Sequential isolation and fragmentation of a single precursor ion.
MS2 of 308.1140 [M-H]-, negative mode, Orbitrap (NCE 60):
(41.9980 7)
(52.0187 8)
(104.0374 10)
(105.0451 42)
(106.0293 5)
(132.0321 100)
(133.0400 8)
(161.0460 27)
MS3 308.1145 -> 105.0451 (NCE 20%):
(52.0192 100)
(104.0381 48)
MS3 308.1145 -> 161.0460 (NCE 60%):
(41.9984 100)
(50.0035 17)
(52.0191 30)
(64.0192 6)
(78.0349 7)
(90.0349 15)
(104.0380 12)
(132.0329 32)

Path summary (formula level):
C16H14N5O2- -(C9H9NO)-> C7H5N4O-
formula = C16H15N5O2
smiles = c1c(NC(=O)NCCc2ccccc2)ccc2[nH]nnc(=O)c12
